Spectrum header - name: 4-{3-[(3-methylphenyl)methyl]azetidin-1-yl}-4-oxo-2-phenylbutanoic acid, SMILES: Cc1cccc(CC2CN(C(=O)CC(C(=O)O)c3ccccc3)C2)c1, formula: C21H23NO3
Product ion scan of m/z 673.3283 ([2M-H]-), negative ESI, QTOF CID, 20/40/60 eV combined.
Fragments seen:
103.0554 (48); 105.0733 (40); 131.0505 (91); 131.0863 (113); 148.0779 (79); 292.1705 (999); 336.1604 (590)
CCS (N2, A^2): 259.8
